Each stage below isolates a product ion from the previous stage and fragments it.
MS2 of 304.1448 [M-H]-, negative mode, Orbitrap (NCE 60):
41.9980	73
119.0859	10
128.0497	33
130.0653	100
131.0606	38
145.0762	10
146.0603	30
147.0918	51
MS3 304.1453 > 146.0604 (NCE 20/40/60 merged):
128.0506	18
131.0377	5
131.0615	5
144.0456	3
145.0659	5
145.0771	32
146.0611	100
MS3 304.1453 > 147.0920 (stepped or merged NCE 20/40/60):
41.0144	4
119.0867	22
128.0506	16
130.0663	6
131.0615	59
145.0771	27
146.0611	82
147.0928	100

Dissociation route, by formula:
C19H18N3O- -(C10H10N2)-> C9H8NO-
C19H18N3O- -(C10H7NO)-> C9H11N2-
{"formula": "C19H19N3O", "smiles": "Cc1ccc(C=NNC(=O)Cc2c[nH]c3ccccc23)c(C)c1"}
